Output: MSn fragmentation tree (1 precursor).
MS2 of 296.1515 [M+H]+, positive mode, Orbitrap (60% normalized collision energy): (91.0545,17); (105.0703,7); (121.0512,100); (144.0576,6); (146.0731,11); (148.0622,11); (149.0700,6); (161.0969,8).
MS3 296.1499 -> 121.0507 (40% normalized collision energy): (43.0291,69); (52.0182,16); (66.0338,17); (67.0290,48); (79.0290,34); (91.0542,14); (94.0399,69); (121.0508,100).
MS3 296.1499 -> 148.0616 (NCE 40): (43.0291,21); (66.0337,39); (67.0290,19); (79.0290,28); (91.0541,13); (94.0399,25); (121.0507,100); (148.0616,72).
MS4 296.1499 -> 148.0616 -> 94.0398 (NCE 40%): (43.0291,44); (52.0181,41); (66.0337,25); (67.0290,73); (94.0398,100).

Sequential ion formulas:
C16H18N5O+ -(C11H13NO)-> C5H5N4+
C16H18N5O+ -(C10H12O)-> C6H6N5+ -(C2H2N2)-> C4H4N3+
FORMULA: C16H17N5O
SMILES: COc1ccc(C2CCCN2c2ccc3nncn3n2)cc1
